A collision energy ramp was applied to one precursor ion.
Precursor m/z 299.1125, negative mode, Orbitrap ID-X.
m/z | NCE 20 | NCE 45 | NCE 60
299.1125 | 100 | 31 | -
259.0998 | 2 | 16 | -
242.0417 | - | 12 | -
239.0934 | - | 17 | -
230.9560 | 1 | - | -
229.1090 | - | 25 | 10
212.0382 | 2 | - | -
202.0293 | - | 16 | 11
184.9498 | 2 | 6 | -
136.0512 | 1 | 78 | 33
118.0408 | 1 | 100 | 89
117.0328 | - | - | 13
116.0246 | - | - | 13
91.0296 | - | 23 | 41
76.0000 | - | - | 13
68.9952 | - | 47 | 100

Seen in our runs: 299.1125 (C13H14F3N4O-) tops the low-energy scan, 68.9952 (CF3-) tops the high-energy scan.
Question: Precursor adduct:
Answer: [M-H]-
Question: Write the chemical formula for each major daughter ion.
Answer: 259.0998 C13H12FN4O-, 242.0417 C9H5F3N4O-, 239.0934 C13H11N4O-, 229.1090 C12H13N4O-, 202.0293 C9H3FN4O-, 118.0408 C6H4N3-, 117.0328 C6H3N3-, 116.0246 C6H2N3-
Question: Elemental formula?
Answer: C13H15F3N4O
Question: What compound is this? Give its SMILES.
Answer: CC(C)(C)C(NC(=O)c1ccnc2[nH]ncc12)C(F)(F)F
